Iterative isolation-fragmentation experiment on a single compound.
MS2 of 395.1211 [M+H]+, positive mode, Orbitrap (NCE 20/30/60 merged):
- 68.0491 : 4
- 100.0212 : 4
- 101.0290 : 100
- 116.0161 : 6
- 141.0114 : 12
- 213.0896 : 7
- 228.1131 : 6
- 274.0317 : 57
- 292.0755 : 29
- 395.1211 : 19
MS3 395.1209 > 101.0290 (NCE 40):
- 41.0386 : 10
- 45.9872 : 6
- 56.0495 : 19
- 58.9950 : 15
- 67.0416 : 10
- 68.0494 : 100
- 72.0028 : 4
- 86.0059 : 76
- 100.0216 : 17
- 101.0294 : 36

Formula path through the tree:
C17H23N4O3S2+ -(C13H16N3O3S)-> C4H7NS+
1. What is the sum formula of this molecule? C17H22N4O3S2
2. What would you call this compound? N-(3,5-DIMETHYLPHENYL)-1-METHYL-3-(THIOMORPHOLINE-4-SULFONYL)-1H-PYRAZOLE-4-CARBOXAMIDE
3. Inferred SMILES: Cc1cc(C)cc(NC(=O)c2cn(C)nc2S(=O)(=O)N2CCSCC2)c1
